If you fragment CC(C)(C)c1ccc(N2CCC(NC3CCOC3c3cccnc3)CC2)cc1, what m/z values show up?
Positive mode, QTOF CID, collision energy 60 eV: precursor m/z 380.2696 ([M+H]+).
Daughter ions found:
132.081 50 C9H10N+
147.104 50 C10H13N+
160.112 86 C11H14N+
162.128 100 C11H16N+
186.128 44 C13H16N+
200.144 36 C14H18N+
201.151 46 C14H19N+
216.175 44 C15H22N+
CCS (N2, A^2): 191.9
